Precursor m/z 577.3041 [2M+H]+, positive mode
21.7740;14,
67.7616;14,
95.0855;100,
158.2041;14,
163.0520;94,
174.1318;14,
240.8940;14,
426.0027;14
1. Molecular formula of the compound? C16H20N2O3
2. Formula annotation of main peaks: 163.0520 C8H7N2O2+, 95.0855 C7H11+
3. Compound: 2-[3-(2-cyclopentyl-2-methoxyethoxy)phenyl]-1,3,4-oxadiazole
4. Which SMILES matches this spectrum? COC(COc1cccc(-c2nnco2)c1)C1CCCC1
5. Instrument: Bruker timsTOF Pro 2
6. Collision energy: 60 eV
7. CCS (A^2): 224.5
